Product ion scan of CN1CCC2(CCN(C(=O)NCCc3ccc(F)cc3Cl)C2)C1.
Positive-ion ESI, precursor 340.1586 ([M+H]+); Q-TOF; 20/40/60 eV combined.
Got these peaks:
- intense (> 30 %): 340.1598 167.1183
- moderate (5–30 %): 124.0762 96.0810 124.1125
- faint (≤ 5 %): 141.1390 110.0966 108.0811
CCS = 170.8
